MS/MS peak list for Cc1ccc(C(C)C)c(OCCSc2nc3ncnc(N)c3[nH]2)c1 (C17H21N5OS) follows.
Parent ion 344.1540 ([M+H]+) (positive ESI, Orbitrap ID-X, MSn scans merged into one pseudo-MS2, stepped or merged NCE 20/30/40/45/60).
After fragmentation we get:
large:
194.0494, 230.1288, 344.1535
medium:
59.9901, 84.9854, 137.0707, 139.0071, 140.0150, 166.0181, 167.0259, 168.0337, 177.0229
